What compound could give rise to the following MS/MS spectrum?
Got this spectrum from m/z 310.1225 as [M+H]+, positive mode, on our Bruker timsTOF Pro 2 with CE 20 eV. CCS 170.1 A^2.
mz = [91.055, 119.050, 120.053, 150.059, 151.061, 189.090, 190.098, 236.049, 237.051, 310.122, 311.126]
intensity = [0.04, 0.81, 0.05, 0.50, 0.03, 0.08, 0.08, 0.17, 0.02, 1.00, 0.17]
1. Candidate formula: C14H19N3O3S
2. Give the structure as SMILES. CCCCS(=O)(=O)NCc1noc(-c2ccccc2C)n1
3. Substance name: N-{[5-(2-methylphenyl)-1,2,4-oxadiazol-3-yl]methyl}butane-1-sulfonamide
